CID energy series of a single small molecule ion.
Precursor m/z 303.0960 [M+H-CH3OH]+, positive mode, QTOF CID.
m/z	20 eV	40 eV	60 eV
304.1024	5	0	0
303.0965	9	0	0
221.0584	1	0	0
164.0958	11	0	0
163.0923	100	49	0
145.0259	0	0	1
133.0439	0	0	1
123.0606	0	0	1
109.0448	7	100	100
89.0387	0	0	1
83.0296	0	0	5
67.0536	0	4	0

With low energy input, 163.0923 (C11H12F+) is the prominent product ion; with high energy input, 109.0448 (C7H6F+) is.
formula	C17H19FN2O2S
smiles	O=C(Nc1nc(COC)cs1)C1(c2ccc(F)cc2)CCCC1
name	1-(4-fluorophenyl)-N-[4-(methoxymethyl)-1,3-thiazol-2-yl]cyclopentane-1-carboxamide
